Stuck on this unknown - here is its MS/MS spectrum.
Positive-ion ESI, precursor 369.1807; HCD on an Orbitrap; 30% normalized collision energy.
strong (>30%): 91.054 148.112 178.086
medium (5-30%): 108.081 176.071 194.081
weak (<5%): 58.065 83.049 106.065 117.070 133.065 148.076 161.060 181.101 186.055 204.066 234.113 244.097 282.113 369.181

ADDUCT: [M+H]+
FORMULA: C21H24N2O4
SMILES: CC1(C)OC(C(=O)NCc2ccccc2)C(C(=O)NCc2ccccc2)O1
